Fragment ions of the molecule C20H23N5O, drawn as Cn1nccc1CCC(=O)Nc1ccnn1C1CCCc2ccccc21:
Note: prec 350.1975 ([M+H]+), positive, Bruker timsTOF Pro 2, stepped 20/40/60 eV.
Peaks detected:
220.120 996 C10H14N5O+
202.109 62 C10H12N5+
137.072 179 C7H9N2O+
131.086 999 C10H11+
129.071 54 C10H9+
116.063 50 C9H8+
115.055 24 C9H7+
95.061 169 C5H7N2+
91.055 227 C7H7+
84.056 163 C3H6N3+
Ion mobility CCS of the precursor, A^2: 185.9
